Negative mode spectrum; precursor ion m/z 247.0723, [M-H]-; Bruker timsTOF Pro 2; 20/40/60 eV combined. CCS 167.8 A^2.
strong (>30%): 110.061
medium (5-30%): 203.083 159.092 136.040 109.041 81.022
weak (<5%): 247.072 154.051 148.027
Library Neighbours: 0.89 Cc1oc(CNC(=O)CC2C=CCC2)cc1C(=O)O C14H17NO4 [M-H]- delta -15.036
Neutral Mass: 248.0797
Formula: C12H12N2O4
Fragments: 203.083 C11H11N2O2-; 159.092 C10H11N2-; 136.040 C7H6NO2-; 110.061 C6H8NO-; 109.041 C5H5N2O-
Smiles: Cc1oc(CNC(=O)c2ccc[nH]2)cc1C(=O)O
